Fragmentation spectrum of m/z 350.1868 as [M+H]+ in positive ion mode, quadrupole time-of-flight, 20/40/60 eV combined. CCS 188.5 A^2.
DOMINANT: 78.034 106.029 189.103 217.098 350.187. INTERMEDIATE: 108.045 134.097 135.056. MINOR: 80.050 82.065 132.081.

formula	C21H23N3O2
smiles	c1cccc2c1CC(C)N2C(=O)C1CCN(C(=O)c2cccnc2)CC1
